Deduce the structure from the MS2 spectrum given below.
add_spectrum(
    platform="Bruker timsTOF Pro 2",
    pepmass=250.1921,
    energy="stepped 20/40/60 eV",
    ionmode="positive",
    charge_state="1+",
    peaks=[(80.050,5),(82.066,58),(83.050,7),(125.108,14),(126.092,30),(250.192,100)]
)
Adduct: [M+H]+
Neutral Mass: 249.1841
Fragments: 125.108 C7H13N2+; 82.066 C5H8N+
Formula: C14H23N3O
Smiles: C1CCC(c2noc(CC3CCNCC3)n2)CC1
